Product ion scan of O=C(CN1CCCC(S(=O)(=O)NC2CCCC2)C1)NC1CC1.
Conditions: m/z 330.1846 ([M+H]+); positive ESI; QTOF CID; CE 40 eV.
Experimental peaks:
70.066	4	C4H8N+
84.082	4	C5H10N+
96.082	100	C6H10N+
98.097	52	C6H12N+
112.077	3	C6H10NO+
124.076	2	C7H10NO+
153.103	2	C8H13N2O+
162.059	7	C6H12NO2S+
177.070	9
181.134	18	C10H17N2O+
245.133	8	C11H21N2O2S+
CCS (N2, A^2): 181.0
